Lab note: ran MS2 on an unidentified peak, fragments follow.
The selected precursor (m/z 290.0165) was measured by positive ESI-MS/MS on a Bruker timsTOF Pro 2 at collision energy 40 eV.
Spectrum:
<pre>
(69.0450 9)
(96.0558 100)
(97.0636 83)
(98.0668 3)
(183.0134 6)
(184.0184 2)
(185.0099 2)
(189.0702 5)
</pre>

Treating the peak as [M+H]+ leaves a neutral of 290.0165 - 1.0073 = 289.0092 Da.
Accurate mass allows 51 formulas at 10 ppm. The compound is C10H9ClFN3O2S (+1.5 ppm, 7 rings plus double bonds).
Given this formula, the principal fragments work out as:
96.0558 C4H6N3+, loss of C6H4ClFO2S
69.0450 C3H5N2+, loss of C7H5ClFNO2S
Bond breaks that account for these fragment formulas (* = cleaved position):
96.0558 *Nc1ccn(C)n1
69.0450 *c1ccn(*)n1
Our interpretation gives 4-chloro-2-fluoro-N-(1-methyl-1H-pyrazol-3-yl)benzene-1-sulfonamide (C10H9ClFN3O2S): Cn1ccc(NS(=O)(=O)c2ccc(Cl)cc2F)n1
